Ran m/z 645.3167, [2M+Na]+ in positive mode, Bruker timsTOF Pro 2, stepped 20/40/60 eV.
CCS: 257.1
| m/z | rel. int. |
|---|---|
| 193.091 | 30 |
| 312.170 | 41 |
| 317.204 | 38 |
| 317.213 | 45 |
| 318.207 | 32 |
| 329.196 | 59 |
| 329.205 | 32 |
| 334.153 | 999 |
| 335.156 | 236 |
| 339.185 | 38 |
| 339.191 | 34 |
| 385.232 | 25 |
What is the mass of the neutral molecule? 311.1634. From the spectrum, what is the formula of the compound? C18H21N3O2. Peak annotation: 334.153 C18H21N3NaO2+. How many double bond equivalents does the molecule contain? 10. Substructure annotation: amide; secondary amine; benzene ring; pyridine. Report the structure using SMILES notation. NC(=O)c1cccc(CNC2CCCOC2c2ccncc2)c1. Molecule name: 3-({[(2R,3S)-2-(pyridin-4-yl)oxan-3-yl]amino}methyl)benzamide.
